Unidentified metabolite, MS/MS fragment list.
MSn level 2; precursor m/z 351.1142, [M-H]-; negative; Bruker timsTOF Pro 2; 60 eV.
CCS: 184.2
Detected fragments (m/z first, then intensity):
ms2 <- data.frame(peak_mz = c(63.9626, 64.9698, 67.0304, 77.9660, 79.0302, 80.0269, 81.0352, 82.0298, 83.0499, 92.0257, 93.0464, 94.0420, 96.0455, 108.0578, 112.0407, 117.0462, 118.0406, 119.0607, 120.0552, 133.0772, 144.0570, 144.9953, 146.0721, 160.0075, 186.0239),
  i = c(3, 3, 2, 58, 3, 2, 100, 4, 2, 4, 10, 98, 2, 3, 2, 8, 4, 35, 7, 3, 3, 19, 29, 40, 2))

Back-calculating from [M-H]-, 351.1142 + 1.0073 yields a neutral mass of 352.1215 Da.
Mass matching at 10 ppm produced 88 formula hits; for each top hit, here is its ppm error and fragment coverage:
C14H18FN6O2P +0.5 ppm, 99%
C12H21FN4O5S -0.5 ppm, 99%
C15H20N4O4S +2.7 ppm, 100%
Since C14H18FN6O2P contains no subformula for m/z 63.9626, and C15H20N4O4S yields O2S-, the latter is preferred.
The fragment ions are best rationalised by C15H20N4O4S (delta +2.7 ppm, RDBE 8).
Formulas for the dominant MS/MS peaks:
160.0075 C5H6NO3S-, loss of C10H13N3O
146.0721 C8H8N3-, loss of C7H11NO4S
144.9953 C5H5O3S-, loss of C10H14N4O
119.0607 C7H7N2-, loss of C8H12N2O4S
117.0462 C7H5N2-, loss of C8H14N2O4S
94.0420 C4H4N3-, loss of C11H15NO4S
93.0464 C5H5N2-, loss of C10H14N2O4S
81.0352 C5H5O-, loss of C10H14N4O3S
77.9660 NO2S-, loss of C15H19N3O2
Portions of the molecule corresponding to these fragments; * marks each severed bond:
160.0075 *NS(=O)(=O)c1ccc(C)o1
146.0721 *C1CC(*)N(c2ccncn2)C1
144.9953 *S(=O)(=O)c1ccc(C)o1
94.0420 *N(*)c1ccncn1
Identified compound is N-{[(2R,4R)-4-methoxy-1-(pyrimidin-4-yl)pyrrolidin-2-yl]methyl}-5-methylfuran-2-sulfonamide; C15H20N4O4S; COC1CC(CNS(=O)(=O)c2ccc(C)o2)N(c2ccncn2)C1
